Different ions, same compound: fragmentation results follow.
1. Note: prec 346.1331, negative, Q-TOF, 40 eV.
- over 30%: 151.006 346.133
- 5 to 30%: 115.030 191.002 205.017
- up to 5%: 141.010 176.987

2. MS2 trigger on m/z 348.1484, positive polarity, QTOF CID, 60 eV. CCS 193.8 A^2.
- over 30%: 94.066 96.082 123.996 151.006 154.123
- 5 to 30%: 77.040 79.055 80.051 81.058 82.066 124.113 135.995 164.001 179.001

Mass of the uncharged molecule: 347.1404 from 346.1331 as [M-H]-; 347.1411 from 348.1484 as [M+H]+.
Formula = C18H22ClN3O2
Fragments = from the [M+H]+ precursor, 154.123 C9H16NO+, 151.006 C7H4ClN2+, 123.996 C6H3ClN+, 96.082 C6H10N+, 94.066 C6H8N+
Smiles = c1(Cl)cc(NC(=O)CCN2CC(C)OC(C3CC3)C2)ccc1C#N
